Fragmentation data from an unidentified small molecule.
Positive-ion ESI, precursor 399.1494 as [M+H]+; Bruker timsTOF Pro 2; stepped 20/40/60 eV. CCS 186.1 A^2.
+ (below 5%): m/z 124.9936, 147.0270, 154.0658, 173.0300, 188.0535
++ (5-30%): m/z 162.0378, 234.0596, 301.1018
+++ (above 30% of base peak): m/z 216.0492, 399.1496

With [M+H]+ as the ion type, we get M = 399.1494 - 1.0073 = 398.1421.
Elemental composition C20H22N4O3S (+2.2 ppm, RDBE 12), picked from 147 formulas within 10 ppm.
Annotated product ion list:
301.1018 C16H17N2O2S+, loss of C4H6N2O
216.0492 C12H10NOS+, loss of C8H13N3O2
188.0535 C11H10NS+, loss of C9H13N3O3
The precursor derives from (3R,5R)-5-(5-ethyl-1,3,4-oxadiazol-2-yl)-1-[2-(2-phenylethyl)-1,3-thiazole-4-carbonyl]pyrrolidin-3-ol (C20H22N4O3S), SMILES CCc1nnc(C2CC(O)CN2C(=O)c2csc(CCc3ccccc3)n2)o1.
